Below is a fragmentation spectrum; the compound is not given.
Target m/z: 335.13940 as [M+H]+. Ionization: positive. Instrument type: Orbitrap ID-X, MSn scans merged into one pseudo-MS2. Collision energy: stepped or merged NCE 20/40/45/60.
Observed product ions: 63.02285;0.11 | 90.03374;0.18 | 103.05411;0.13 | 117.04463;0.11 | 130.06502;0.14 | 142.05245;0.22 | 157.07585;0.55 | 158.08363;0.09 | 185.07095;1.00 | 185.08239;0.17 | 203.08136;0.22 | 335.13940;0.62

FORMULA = C20H18N2O3
SMILES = c1(C(=O)OCC(=O)c2ccc(C)cc2)ccc2nc(C)c(C)nc2c1
